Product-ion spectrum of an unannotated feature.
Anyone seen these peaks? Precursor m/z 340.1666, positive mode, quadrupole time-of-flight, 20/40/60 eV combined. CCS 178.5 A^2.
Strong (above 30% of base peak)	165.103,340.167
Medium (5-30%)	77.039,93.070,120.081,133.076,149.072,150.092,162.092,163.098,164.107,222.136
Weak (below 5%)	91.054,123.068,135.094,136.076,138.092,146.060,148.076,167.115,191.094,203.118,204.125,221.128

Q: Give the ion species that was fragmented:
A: [M+H]+
Q: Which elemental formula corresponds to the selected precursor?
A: C19H22N3O3+
Q: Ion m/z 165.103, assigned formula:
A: C9H13N2O+
Q: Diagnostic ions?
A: 77.039 = phenyl
Q: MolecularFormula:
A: C19H21N3O3
Q: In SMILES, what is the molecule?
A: COc1c(C)cnc(CNC(=O)C(C)Oc2ccccc2C#N)c1C
